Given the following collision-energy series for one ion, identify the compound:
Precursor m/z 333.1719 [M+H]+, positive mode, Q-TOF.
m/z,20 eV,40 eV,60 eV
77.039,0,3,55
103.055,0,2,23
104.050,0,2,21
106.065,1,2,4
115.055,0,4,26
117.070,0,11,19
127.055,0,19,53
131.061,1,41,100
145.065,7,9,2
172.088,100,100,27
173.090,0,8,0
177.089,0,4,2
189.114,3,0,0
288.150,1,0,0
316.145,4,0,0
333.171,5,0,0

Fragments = 172.088 C10H10N3+; 127.055 C10H7+; 117.070 C9H9+; 115.055 C9H7+; 104.050 C7H6N+; 103.055 C8H7+; 77.039 C6H5+
Formula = C20H20N4O
Smiles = Cc1nc(C(NC(=O)C2CC2c2ccccc2)c2ccccc2)n[nH]1
